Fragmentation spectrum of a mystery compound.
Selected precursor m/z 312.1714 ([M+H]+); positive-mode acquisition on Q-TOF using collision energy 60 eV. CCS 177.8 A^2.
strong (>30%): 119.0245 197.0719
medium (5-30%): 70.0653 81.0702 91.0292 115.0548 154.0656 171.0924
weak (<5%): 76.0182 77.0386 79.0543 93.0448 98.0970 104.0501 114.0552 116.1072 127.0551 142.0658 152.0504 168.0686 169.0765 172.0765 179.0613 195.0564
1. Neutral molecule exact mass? 311.1634
2. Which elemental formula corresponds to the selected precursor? C18H22N3O2+
3. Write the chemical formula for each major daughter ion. 197.0719 C12H9N2O+; 171.0924 C11H11N2+; 119.0245 C6H3N2O+; 91.0292 C5H3N2+; 70.0653 C4H8N+
4. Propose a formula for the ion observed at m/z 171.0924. C11H11N2+
5. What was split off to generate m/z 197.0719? C6H13NO
6. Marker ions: 70.0653 = pyrrolinium (proline/pyrrolidine immonium)
7. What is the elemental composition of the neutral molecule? C18H21N3O2
8. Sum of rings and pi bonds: 10
9. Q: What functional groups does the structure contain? alcohol; urea; benzene ring; pyridine; pyrrolidine
10. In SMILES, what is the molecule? O=C(Nc1ccnc(-c2ccccc2)c1)N1CCCC1CCO
